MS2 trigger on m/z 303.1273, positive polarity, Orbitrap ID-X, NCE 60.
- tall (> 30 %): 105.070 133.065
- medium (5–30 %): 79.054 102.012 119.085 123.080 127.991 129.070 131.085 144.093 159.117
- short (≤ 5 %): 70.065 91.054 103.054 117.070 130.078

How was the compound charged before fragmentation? [M+H]+
From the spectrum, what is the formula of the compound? C15H18N4OS
Structure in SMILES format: Cc1ccc(C)c(C2CCCN2C(=O)Nc2cnns2)c1
